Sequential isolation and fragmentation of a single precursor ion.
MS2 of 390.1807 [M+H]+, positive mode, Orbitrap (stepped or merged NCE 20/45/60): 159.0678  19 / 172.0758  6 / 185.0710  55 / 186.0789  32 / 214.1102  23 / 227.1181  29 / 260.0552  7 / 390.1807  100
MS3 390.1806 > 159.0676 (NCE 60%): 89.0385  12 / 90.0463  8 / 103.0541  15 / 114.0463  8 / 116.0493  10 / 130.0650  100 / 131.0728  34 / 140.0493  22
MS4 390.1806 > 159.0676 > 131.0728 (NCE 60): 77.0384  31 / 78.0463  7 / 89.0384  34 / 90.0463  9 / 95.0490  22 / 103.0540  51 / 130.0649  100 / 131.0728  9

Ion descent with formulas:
C23H24N3O3+ -(C13H15N2O2)-> C10H9NO+ -(CO)-> C9H9N+
1. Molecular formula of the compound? C23H23N3O3
2. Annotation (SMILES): CC(=O)c1ccc(NC(=O)COc2cccc3ccc(N4CCCC4)nc23)cc1
